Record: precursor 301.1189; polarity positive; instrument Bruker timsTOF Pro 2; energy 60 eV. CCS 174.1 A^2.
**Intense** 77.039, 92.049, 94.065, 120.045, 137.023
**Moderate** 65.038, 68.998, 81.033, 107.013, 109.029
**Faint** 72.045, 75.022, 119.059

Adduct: [M+H]+
Formula: C16H16N2O4
Smiles: CCNC(=O)c1cccc(NC(=O)c2c(O)cccc2O)c1
